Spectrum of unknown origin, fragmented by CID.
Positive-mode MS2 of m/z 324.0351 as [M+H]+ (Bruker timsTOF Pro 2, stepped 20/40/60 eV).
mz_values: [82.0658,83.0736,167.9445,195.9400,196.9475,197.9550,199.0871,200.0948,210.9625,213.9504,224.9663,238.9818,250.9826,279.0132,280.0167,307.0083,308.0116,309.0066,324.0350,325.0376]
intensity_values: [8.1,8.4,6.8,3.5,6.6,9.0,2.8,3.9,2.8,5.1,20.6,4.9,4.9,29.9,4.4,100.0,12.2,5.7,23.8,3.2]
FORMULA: C13H14BrN3O2
SMILES: c12ccc(Br)cc1c(N1CCCC(C(N)=O)C1)no2
